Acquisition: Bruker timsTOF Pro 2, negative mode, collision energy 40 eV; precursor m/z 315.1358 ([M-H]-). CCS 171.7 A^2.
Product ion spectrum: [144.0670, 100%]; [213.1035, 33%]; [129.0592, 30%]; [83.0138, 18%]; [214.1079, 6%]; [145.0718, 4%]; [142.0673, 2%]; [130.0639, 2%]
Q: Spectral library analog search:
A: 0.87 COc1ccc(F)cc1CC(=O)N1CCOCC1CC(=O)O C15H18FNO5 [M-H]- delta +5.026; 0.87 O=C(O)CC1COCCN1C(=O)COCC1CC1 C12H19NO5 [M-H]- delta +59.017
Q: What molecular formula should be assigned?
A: C17H20N2O4
Q: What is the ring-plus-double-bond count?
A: 9
Q: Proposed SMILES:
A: O=C(O)CC1COCCN1C(=O)CCc1ccc2[nH]ccc2c1
